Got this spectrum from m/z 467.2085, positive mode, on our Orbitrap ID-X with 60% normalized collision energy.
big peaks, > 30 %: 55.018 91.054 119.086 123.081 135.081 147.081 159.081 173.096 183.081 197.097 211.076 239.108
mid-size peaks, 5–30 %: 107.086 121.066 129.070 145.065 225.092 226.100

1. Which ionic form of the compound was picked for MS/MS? [M+H]+
2. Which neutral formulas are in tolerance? C28H34O2S2 (+2.6 ppm), C22H34ClF3N2OS (-4.3 ppm), C27H30O7 (+4.4 ppm); 112 CHNOPSFCl formulas within 5 ppm
3. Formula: C27H30O7
4. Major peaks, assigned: 211.076 C14H11O2+; 135.081 C9H11O+; 123.081 C8H11O+
5. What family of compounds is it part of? Prenol lipids
6. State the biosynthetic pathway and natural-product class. Terpenoids > Triterpenoids
7. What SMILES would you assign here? COC(=O)CC1C2(C)C3=C(C)C(c4ccoc4)CC3OC2C2OC(=O)C3(C)C=CC(=O)C1(C)C23
8. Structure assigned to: Nimbolide
